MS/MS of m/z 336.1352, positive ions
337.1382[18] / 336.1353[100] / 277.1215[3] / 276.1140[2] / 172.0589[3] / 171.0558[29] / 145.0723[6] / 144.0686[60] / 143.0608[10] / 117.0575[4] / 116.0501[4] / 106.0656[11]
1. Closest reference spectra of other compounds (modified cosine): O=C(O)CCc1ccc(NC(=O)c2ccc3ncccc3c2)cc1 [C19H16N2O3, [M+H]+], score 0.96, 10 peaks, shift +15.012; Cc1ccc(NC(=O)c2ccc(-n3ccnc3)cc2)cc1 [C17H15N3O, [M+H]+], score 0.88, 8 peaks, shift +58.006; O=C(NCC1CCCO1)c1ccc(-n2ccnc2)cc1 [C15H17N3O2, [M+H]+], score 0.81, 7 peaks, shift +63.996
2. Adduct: [M+H]+
3. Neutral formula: C19H17N3O3
4. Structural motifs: carboxylic acid, amide, benzene ring, imidazole
5. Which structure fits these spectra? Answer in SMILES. O=C(O)CCc1ccc(NC(=O)c2ccc(-n3ccnc3)cc2)cc1
6. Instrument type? Bruker timsTOF Pro 2
7. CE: 20/40/60 eV combined
8. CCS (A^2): 180.5
